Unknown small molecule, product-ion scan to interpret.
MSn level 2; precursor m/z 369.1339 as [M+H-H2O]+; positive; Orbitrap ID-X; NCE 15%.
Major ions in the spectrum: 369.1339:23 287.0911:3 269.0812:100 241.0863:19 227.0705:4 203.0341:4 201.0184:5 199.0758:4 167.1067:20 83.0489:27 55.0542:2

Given [M+H-H2O]+, one obtains M = 369.1339 + 17.0033 = 386.1372 Da.
Of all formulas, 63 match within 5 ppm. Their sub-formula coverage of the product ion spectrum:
C14H22N6O5S -0.1 ppm, 100%
C21H22O7 +1.6 ppm, 100%
C19H24F2O4S +2.2 ppm, 100%
C11H20F2N6O7 +2.7 ppm, 95%
Candidate C21H22O7 preferred (+1.6 ppm, RDBE 11); candidates such as C14H22N6O5S achieve the same coverage only with more heteroatom kinds.
Assign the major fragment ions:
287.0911 C16H15O5+, loss of C5H6O
269.0812 C16H13O4+, loss of C5H8O2
241.0863 C15H13O3+, loss of C6H8O3
227.0705 C14H11O3+, loss of C7H10O3
203.0341 C11H7O4+, loss of C10H14O2
201.0184 C11H5O4+, loss of C10H16O2
167.1067 C10H15O2+, loss of C11H6O4
83.0489 C5H7O+, loss of C16H14O5
Substructures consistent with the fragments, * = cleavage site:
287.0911 *C(COc1c2occc2cc2ccc(=O)oc12)C(C)(C)O
269.0812 *C(COc1c2occc2cc2ccc(=O)oc12)C(*)(C)C
203.0341 *Oc1c2occc2cc2ccc(=O)oc12
201.0184 *Oc1c2occc2cc2ccc(=O)oc12
Based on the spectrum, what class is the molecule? Coumarins and derivatives / Furanocoumarins
Result: Tomasin | C21H22O7 | CC=C(C)C(=O)OC(COc1c2occc2cc2ccc(=O)oc12)C(C)(C)O
